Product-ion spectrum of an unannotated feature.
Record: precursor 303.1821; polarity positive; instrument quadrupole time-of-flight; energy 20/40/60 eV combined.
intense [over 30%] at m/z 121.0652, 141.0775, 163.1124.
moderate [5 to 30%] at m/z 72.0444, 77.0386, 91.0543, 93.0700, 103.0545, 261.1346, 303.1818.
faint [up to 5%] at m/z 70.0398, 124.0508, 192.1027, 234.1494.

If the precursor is [M+H]+, then M = 303.1821 - 1.0073 = 302.1748 Da.
10 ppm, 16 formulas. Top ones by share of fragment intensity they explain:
C9H22N10S -0.5 ppm, 100%
C16H22N4O2 +1.8 ppm, 100%
C9H19FN10O +6.9 ppm, 100%
C14H21F3N4 +9.9 ppm, 99%
Fragment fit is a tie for C16H22N4O2 and C9H22N10S. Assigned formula C16H22N4O2 (+1.8 ppm, RDBE 8).
So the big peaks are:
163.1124 C11H15O+, loss of C5H8N4O
141.0775 C5H9N4O+, loss of C11H14O
121.0652 C8H9O+, loss of C8H14N4O
103.0545 C8H7+, loss of C8H16N4O2
93.0700 C7H9+, loss of C9H14N4O2
91.0543 C7H7+, loss of C9H16N4O2; benzyl/tropylium
77.0386 C6H5+, loss of C10H18N4O2; phenyl
Give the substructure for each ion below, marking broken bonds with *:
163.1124 *C(C)c1cccc(OC(C)C)c1
141.0775 *NC(=O)CCn1cncn1
103.0545 *c1cccc(C(*)C)c1
77.0386 *c1cccc(*)c1
Annotation: CC(C)Oc1cccc(C(C)NC(=O)CCn2cncn2)c1, C16H22N4O2
